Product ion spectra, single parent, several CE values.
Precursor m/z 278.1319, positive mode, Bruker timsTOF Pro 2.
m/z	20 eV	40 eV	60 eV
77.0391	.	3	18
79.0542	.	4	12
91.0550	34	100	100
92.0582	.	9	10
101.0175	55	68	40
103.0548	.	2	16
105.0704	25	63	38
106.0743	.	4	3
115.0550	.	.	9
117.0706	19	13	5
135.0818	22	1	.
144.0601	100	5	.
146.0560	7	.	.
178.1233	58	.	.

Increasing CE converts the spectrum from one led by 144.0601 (C5H10N3S+) to one led by 91.0550 (C7H7+).
- Ion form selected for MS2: [M+H]+
- What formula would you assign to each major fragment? 178.1233 C11H16NO+, 144.0601 C5H10N3S+, 135.0818 C9H11O+, 117.0706 C9H9+, 105.0704 C8H9+, 103.0548 C8H7+, 101.0175 C3H5N2S+, 91.0550 C7H7+
- Give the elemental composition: C14H19N3OS
- Which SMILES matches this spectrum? Cc1nnc(CN(C)C(CCO)c2ccccc2)s1
